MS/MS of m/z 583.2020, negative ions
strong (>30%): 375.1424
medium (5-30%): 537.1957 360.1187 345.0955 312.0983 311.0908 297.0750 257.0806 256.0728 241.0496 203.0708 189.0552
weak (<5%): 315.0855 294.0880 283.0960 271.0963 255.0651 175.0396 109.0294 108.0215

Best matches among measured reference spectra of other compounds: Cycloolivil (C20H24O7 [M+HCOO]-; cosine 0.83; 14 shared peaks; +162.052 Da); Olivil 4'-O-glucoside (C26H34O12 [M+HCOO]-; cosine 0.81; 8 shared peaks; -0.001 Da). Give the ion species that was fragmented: [M+HCOO]-. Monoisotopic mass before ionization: 538.2050. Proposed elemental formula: C26H34O12. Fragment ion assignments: 375.1424 C20H23O7-; 360.1187 C19H20O7-; 257.0806 C15H13O4-; 256.0728 C15H12O4-; 189.0552 C11H9O3-. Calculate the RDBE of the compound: 10. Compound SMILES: COc1cc2c(cc1O)C(c1ccc(OC3OC(CO)C(O)C(O)C3O)c(OC)c1)C(CO)C(O)(CO)C2. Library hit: (+)-Cycloolivil glucoside. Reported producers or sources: Stereospermum cylindricum. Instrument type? Orbitrap ID-X. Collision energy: NCE 15/20/60 merged.
